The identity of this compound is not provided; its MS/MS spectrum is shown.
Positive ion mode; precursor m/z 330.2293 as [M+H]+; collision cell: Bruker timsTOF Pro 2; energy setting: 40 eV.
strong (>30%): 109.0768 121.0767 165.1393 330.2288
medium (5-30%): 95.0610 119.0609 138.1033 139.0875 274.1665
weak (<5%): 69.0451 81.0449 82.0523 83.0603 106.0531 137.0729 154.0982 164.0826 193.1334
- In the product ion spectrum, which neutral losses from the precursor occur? C4H8 (butene) to 274.1665
- Which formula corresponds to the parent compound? C18H27N5O
- Detected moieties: amide, imidazole, pyrazole
- Propose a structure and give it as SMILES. n1(CC(C)C)nc(C)c(CC(=O)NC2CCc3nccn3C2)c1C
